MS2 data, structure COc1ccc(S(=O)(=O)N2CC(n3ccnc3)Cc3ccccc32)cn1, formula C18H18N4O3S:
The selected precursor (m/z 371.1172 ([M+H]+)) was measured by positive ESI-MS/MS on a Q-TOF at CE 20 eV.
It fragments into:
major, >30%: 371.118 [C18H19N4O3S+], 130.066 [C9H8N+]
moderate, 5-30%: 303.081 [C15H15N2O3S+], 199.111, 172.007 [C6H6NO3S+], 170.084, 169.077 [C11H9N2+]
minor, <5%: 174.023 [C6H8NO3S+]
